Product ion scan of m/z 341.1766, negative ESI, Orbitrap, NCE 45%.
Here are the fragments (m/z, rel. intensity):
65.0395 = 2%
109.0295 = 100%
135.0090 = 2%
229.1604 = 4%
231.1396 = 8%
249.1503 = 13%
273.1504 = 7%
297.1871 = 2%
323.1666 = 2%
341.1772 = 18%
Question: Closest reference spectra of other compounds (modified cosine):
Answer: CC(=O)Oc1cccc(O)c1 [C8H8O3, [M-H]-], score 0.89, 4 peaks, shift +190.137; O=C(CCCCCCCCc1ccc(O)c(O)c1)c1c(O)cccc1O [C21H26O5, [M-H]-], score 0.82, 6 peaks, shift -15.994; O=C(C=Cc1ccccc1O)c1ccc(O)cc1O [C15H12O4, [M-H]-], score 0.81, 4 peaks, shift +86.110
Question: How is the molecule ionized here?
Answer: [M-H]-
Question: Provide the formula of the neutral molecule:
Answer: C21H26O4
Question: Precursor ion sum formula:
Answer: C21H25O4-
Question: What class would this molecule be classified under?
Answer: Organooxygen compounds
Question: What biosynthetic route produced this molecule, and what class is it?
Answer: Polyketides > Aromatic polyketides
Question: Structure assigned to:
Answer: Malabaricone B
Question: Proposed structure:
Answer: O=C(CCCCCCCCc1ccc(O)cc1)c1c(O)cccc1O
Question: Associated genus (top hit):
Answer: Myristica
